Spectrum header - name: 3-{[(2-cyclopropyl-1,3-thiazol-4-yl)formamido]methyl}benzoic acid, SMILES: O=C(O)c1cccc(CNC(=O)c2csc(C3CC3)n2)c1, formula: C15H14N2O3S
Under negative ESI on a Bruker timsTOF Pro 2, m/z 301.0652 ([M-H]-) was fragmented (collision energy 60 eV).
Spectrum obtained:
66.0343 (4), 70.9959 (10), 78.0346 (13), 78.0371 (3), 82.9960 (100), 83.9928 (7), 90.0363 (15), 92.0482 (3), 97.0115 (3), 124.0220 (15), 151.0051 (4)
CCS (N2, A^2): 179.7
